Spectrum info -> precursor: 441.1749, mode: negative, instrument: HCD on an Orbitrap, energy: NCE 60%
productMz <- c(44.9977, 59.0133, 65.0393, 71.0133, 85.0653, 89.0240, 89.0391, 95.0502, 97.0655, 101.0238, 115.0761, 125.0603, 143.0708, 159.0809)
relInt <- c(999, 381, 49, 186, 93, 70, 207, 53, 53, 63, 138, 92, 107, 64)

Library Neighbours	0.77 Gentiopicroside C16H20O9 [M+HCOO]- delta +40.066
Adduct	[M+HCOO]-
Candidate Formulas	C10H25F4N8O2P (-1.8 ppm), C20H27F2N2O2P (-2.8 ppm), C13H28ClF3N4O4 (+4.0 ppm), C20H28O8 (-4.3 ppm); 53 CHNOPSFCl formulas within 5 ppm
Formula	C20H28O8
Fragments	143.0708 C7H11O3-; 125.0603 C7H9O2-; 115.0761 C6H11O2-; 89.0391 C7H5-; 85.0653 C5H9O-; 71.0133 C3H3O2-; 59.0133 C2H3O2-; 44.9977 CHO2-
Diagnostic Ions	59.0133 = acetate or sugar cross-ring ion
Rdbe	7
Smiles	CC=CC#CC#CC(O)C(C=CCCCO)OC1OC(CO)C(O)C(O)C1O
Name	Lobetyolin
